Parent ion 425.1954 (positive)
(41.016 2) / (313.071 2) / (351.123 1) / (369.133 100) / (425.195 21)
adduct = [M+H]+
candidate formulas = C19H21FN10O (-0.6 ppm), C25H28O6 (-1.1 ppm), C18H25F5N4O2 (-3.9 ppm); 72 CHNOPSFCl formulas within 5 ppm
formula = C25H28O6
fragments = 369.133 C21H21O6+
class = Organoheterocyclic compounds / Benzopyrans
np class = Shikimates and Phenylpropanoids / Xanthones / Plant xanthones
smiles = COc1cc2oc3cc(O)c(CC=C(C)C)c(O)c3c(=O)c2c(CC=C(C)C)c1OC
name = Cowaxanthone B
instrument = Orbitrap ID-X
collision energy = NCE 20%
